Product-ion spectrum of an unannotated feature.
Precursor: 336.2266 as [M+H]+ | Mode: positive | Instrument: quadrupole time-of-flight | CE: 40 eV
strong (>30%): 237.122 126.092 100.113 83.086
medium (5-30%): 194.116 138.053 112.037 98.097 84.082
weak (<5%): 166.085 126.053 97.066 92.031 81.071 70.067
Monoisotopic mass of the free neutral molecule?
335.2184
What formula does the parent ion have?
C16H29F3N3O+
For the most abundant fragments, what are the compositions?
237.122 C10H16F3N2O+; 194.116 C9H15F3N+; 126.092 C7H12NO+; 100.113 C6H14N+; 83.086 C6H11+
Assignment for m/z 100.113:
C6H14N+
What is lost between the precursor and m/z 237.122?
C6H13N
What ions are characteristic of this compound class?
84.082 = tetrahydropyridinium (piperidine type)
Which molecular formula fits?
C16H28F3N3O
How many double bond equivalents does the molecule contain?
3
Functional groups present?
tertiary amine; urea; piperidine; trifluoromethyl
SMILES:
CC1CCCN(C(=O)NCCC2CCN(CC(F)(F)F)CC2)C1
Structure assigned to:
3-methyl-N-{2-[1-(2,2,2-trifluoroethyl)piperidin-4-yl]ethyl}piperidine-1-carboxamide
